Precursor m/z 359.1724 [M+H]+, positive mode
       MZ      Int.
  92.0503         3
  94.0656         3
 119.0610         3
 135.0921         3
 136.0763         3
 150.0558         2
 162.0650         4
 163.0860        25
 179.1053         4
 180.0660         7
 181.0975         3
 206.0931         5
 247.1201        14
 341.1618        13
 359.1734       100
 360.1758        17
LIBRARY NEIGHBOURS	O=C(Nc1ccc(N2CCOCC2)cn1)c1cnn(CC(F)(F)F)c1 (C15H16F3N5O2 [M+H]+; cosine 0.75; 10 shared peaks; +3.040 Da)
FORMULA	C18H22N4O4
FRAGMENTS	341.1618 C18H21N4O3+; 247.1201 C12H15N4O2+; 163.0860 C9H11N2O+
NEUTRAL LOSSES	H2O (water) to 341.1618
SMILES	O=C(Nc1ccc(N2CCOCC2)cn1)c1coc(C2CCOCC2)n1
INSTRUMENT	Bruker timsTOF Pro 2
COLLISION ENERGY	20/40/60 eV combined
CCS	195.9
